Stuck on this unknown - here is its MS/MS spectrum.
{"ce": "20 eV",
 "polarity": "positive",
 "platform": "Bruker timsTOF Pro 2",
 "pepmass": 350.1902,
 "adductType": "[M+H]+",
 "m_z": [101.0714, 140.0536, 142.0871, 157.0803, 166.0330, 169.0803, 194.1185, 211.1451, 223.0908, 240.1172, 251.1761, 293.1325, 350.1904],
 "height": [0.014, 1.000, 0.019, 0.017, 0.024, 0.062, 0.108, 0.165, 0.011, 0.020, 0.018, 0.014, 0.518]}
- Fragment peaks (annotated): 211.1451 C11H19N2O2+; 194.1185 C11H16NO2+; 140.0536 C7H10NS+
- Formula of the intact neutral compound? C18H27N3O2S
- Structure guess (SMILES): Cc1cnc(C(C)(C)NC(=O)C2CN(C(=O)C3CCCCC3)C2)s1
